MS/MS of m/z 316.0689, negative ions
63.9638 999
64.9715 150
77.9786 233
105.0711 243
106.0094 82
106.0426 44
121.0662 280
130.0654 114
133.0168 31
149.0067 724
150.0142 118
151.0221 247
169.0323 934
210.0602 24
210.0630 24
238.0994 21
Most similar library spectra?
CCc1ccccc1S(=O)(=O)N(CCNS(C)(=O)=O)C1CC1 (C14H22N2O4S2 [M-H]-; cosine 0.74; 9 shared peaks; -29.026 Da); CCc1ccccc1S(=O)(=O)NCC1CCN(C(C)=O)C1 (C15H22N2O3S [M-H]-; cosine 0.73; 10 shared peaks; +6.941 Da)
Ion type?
[M-H]-
Possible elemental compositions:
C13H11N5O5 (+0.5 ppm), C13H17ClFN3OS (-1.0 ppm), C13H19NO4S2 (+2.0 ppm), C14H15N5S2 (-2.2 ppm), C10H17F2NO6S (+5.4 ppm); 58 CHNOPSFCl formulas within 10 ppm
What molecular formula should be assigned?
C13H19NO4S2
Give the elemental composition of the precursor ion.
C13H18NO4S2-
Assign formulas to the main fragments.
169.0323 C8H9O2S-; 151.0221 C8H7OS-; 150.0142 C8H6OS-; 149.0067 C8H5OS-; 105.0711 C8H9-; 77.9786 CH2O2S-; 64.9715 HO2S-; 63.9638 O2S-
Can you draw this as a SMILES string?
CCc1ccccc1S(=O)(=O)NC1CS(=O)(=O)C1(C)C
Which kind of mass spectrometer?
Bruker timsTOF Pro 2
Energy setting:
60 eV
CCS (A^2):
168.0
